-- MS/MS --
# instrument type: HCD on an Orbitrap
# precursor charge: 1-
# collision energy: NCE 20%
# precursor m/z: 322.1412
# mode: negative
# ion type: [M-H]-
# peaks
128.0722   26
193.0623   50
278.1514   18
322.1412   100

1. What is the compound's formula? C15H21N3O5
2. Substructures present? carboxylic acid; amide; imide; urea; pyrrolidine
3. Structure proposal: CC1(C(=O)O)CCN(C(=O)C2CCC3(CC2)NC(=O)NC3=O)C1
